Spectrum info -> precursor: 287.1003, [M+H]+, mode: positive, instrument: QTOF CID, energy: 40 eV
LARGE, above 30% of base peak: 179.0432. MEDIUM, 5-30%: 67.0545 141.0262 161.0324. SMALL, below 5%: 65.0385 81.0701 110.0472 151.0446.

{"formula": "C13H13F3N2O2", "name": "2-(cyclopent-2-en-1-yl)-N-[2-oxo-5-(trifluoromethyl)-1,2-dihydropyridin-3-yl]acetamide", "smiles": "FC(F)(F)c1c[nH]c(=O)c(NC(=O)CC2C=CCC2)c1"}
